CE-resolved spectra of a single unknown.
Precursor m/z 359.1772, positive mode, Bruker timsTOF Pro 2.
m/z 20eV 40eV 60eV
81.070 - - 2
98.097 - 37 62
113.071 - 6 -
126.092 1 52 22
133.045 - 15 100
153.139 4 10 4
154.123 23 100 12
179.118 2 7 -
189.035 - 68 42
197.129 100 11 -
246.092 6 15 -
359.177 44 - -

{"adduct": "[M+H]+", "fragments": "246.092 C14H13FNO2+, 189.035 C11H6FO2+, 154.123 C9H16NO+, 133.045 C9H6F+, 126.092 C7H12NO+, 98.097 C6H12N+", "formula": "C20H23FN2O3", "smiles": "O=C(NCCCN1CCCCCC1=O)c1ccc(-c2ccc(F)cc2)o1"}
